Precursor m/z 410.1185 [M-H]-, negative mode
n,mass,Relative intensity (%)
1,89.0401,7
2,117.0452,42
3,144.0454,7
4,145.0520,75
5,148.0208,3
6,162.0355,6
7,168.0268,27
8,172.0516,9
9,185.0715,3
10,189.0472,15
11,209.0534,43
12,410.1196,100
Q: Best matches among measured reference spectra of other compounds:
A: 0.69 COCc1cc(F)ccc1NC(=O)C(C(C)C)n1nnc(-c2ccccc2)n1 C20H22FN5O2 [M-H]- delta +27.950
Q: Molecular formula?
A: C19H15F2N7O2
Q: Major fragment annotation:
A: 168.0268 C8H4F2NO-, 162.0355 C9H5FNO-, 145.0520 C7H5N4-, 144.0454 C9H6NO-, 89.0401 C7H5-
Q: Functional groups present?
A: amide, benzene ring, aryl fluoride
Q: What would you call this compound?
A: N-[(2,4-difluorophenyl)methyl]-2-{5-[(5-phenyl-2H-1,2,3,4-tetrazol-2-yl)methyl]-1,2,4-oxadiazol-3-yl}acetamide
Q: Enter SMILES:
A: O=C(Cc1noc(Cn2nnc(-c3ccccc3)n2)n1)NCc1ccc(F)cc1F
Q: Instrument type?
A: Bruker timsTOF Pro 2
Q: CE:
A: 20/40/60 eV combined
Q: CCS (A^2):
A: 189.6
